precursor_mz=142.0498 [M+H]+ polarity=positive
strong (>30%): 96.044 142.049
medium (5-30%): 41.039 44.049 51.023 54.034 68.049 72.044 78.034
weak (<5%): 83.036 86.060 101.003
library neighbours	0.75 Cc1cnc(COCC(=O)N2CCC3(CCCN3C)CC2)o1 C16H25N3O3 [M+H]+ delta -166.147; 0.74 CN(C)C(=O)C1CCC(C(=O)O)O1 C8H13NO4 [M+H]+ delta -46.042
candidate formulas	C6H7NO3 (-0.5 ppm), C4H9F2NS (+1.0 ppm)
formula	C6H7NO3
fragments	96.044 C5H6NO+, 78.034 C5H4N+, 68.049 C4H6N+, 54.034 C3H4N+, 41.039 C3H5+
smiles	O=C(O)CCc1cnco1
instrument	Orbitrap ID-X, MSn scans merged into one pseudo-MS2
collision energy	merged NCE 20/30/40/60
